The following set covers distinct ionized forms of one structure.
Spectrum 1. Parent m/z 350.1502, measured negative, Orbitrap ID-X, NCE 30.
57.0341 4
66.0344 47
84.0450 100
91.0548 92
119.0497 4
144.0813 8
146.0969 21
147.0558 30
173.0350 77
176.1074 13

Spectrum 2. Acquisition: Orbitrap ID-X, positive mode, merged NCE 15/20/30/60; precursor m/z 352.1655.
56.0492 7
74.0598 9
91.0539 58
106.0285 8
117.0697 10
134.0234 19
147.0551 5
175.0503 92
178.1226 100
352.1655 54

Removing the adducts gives 351.1575 from 350.1502 as [M-H]-, 351.1582 from 352.1655 as [M+H]+.
formula: C20H21N3O3
fragments: from the [M+H]+ precursor, 178.1226 C11H16NO+; 175.0503 C9H7N2O2+; 117.0697 C9H9+; 91.0539 C7H7+; 74.0598 C3H8NO+
smiles: Cc1nc2cc(NC(=O)N3CCOC(Cc4ccccc4)C3)ccc2o1
